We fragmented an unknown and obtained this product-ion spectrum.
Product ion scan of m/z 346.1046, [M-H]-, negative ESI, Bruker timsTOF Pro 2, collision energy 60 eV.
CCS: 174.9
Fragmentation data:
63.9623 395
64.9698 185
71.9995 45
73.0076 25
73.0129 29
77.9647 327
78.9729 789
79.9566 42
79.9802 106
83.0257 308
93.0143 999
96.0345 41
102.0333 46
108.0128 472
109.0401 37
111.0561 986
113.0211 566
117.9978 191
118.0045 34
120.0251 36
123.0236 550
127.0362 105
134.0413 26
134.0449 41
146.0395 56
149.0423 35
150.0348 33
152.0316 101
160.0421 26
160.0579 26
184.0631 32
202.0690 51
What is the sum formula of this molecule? C14H19F2N3O3S
Putative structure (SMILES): CN(C)S(=O)(=O)NC1CCCN(Cc2ccc(F)cc2F)C1=O
